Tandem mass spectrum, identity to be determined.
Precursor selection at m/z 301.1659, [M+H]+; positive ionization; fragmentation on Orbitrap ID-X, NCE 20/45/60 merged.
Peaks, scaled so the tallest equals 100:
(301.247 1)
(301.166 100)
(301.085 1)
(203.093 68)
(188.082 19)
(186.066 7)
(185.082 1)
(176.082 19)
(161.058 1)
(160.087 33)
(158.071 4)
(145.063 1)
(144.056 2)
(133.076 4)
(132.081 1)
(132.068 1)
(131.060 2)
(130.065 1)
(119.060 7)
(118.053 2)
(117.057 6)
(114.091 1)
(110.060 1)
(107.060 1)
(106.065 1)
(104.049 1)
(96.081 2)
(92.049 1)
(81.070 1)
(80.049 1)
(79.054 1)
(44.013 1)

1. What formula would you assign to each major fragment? 203.093 C10H11N4O+; 188.082 C10H10N3O+; 160.087 C9H10N3+
2. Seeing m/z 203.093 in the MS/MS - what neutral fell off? C6H10O
3. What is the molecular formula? C16H20N4O2
4. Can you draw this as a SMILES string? Cn1cc(-c2cncc(C(=O)NC3CCC(O)CC3)c2)cn1
